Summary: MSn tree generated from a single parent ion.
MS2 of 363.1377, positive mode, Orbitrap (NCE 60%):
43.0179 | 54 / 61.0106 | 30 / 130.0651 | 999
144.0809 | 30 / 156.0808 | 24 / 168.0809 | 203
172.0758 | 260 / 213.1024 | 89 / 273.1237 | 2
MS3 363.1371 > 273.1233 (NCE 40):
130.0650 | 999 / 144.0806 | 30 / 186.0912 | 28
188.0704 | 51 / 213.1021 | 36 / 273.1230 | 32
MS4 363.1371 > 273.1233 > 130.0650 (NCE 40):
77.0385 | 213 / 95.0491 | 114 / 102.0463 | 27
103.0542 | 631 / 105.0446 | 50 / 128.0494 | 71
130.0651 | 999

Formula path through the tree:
C18H23N2O4S+ -(C3H6OS)-> C15H17N2O3+ -(C6H9NO3)-> C9H8N+
Adduct: [M+H]+
Formula: C18H22N2O4S
Smiles: C(=O)(OC)C(CCSC)NC(=O)Cn1cc(C(C)=O)c2ccccc21
